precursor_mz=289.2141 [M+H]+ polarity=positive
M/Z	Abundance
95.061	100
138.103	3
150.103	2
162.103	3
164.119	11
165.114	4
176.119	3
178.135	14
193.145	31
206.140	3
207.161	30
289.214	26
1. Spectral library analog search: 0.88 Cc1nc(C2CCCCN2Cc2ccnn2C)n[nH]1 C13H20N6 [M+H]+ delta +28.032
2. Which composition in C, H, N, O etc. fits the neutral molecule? C15H24N6
3. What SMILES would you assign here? CC(C)c1nc(C2CCCCN2Cc2cncn2C)n[nH]1
4. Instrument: Bruker timsTOF Pro 2
5. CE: 20/40/60 eV combined
6. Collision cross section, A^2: 172.8
